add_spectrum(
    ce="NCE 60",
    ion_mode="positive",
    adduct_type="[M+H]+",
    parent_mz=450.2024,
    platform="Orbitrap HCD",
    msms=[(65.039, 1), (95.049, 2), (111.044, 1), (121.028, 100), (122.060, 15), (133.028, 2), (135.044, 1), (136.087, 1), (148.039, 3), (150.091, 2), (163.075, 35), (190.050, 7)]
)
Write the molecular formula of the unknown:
C25H27N3O5
Tentative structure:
CCCOc1ccc(C(O)=C2C(=O)C(=O)N(CCCn3ccnc3)C2c2ccc(C)o2)cc1
